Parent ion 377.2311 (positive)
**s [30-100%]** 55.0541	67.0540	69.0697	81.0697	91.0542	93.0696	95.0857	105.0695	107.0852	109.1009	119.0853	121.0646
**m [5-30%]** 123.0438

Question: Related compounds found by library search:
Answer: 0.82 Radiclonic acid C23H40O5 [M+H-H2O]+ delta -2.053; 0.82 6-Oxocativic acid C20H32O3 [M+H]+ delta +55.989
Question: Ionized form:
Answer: [M+H]+
Question: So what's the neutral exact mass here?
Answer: 376.2250
Question: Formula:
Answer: C22H32O5
Question: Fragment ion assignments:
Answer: 119.0853 C9H11+, 109.1009 C8H13+, 105.0695 C8H9+, 93.0696 C7H9+, 81.0697 C6H9+, 69.0697 C5H9+, 67.0540 C5H7+, 55.0541 C4H7+
Question: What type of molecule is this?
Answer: Diterpenoids
Question: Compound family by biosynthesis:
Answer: Terpenoids / Diterpenoids / Labdane diterpenoids
Question: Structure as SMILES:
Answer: CC(=O)OCC(=CC(=O)O)CCC1C(C)=CC(=O)C2C(C)(C)CCCC12C
Question: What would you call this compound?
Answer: 16-Acetoxy-6-oxo-7,13-labdadien-15-oic acid
Question: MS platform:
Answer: Orbitrap ID-X
Question: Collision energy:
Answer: NCE 60
